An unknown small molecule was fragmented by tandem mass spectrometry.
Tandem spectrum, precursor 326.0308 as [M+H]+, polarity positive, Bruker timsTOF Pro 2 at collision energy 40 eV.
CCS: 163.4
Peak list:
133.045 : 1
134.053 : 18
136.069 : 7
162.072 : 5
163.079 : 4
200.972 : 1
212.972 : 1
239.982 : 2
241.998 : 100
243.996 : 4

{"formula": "C13H13BrFN3O", "smiles": "Cc1nnc(CN2CCc3c(Br)ccc(F)c3C2)o1"}
